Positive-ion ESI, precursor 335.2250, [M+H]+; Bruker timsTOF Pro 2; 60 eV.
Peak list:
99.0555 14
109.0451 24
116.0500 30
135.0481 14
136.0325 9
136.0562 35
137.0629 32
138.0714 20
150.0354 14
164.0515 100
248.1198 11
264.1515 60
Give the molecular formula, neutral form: C18H27FN4O. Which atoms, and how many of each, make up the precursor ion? C18H28FN4O+. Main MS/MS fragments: 264.1515 C14H19FN3O+, 164.0515 C9H7FNO+, 150.0354 C8H5FNO+, 138.0714 C8H9FN+, 137.0629 C8H8FN+, 136.0562 C8H7FN+, 116.0500 C8H6N+, 109.0451 C7H6F+. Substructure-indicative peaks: 109.0451 = fluorobenzyl. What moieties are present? amide, primary amine, tertiary amine, aniline nitrogen, benzene ring, piperidine, piperazine. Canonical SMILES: CCN1CCN(c2ccc(C(=O)N3CCC(N)CC3)cc2F)CC1. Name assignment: 1-[4-(4-ethylpiperazin-1-yl)-3-fluorobenzoyl]piperidin-4-amine.
